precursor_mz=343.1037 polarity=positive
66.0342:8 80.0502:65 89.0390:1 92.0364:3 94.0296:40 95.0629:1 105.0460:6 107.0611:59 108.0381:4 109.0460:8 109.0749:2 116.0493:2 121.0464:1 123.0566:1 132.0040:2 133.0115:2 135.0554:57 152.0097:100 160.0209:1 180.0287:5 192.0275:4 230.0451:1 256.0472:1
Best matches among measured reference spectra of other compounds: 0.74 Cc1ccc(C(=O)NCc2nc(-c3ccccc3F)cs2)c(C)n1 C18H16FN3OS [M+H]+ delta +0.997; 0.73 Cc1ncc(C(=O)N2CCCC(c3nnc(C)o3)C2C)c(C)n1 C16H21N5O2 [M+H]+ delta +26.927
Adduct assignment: [M+H]+
Q: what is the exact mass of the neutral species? 342.0951
Write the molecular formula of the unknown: C17H15FN4OS
What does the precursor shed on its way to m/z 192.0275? C7H9N3O
What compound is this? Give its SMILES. Cc1ncc(C(=O)NCc2nc(-c3ccccc3F)cs2)c(C)n1
Known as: N-{[4-(2-fluorophenyl)-1,3-thiazol-2-yl]methyl}-2,4-dimethylpyrimidine-5-carboxamide
MS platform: Bruker timsTOF Pro 2
Collision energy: 60 eV
CCS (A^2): 179.4
